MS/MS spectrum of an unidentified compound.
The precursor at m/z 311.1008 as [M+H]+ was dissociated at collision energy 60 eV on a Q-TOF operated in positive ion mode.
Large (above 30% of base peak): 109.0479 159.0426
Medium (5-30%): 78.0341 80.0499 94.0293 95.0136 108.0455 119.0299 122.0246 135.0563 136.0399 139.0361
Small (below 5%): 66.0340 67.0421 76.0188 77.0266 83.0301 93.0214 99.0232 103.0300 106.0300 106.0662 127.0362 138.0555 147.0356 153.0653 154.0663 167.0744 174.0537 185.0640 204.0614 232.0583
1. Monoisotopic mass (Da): 310.0929
2. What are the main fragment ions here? 174.0537 C8H7F3N+; 159.0426 C8H6F3+; 136.0399 C7H6NO2+; 122.0246 C6H4NO2+; 93.0214 C5H3NO+; 80.0499 C5H6N+; 78.0341 C5H4N+; 67.0421 C4H5N+
3. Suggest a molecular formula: C15H13F3N2O2
4. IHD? 9
5. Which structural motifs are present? amide, methoxy, benzene ring, pyridine, trifluoromethyl
6. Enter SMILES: c1(CNC(=O)c2ccc(OC)nc2)cccc(C(F)(F)F)c1
7. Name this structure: 6-methoxy-N-{[3-(trifluoromethyl)phenyl]methyl}pyridine-3-carboxamide
